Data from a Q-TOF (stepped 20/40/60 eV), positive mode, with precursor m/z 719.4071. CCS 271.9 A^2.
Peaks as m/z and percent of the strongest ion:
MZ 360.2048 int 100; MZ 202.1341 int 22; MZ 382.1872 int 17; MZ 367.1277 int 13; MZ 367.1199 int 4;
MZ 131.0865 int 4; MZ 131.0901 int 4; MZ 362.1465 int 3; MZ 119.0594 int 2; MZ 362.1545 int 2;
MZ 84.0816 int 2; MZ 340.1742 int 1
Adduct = [2M+H]+
Formula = C23H25N3O
Fragments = 360.2048 C23H26N3O+; 202.1341 C12H16N3+; 131.0865 C10H11+
Smiles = O=C(C1CCCc2ccccc21)N1CCC(c2c[nH]c3ncccc23)CC1
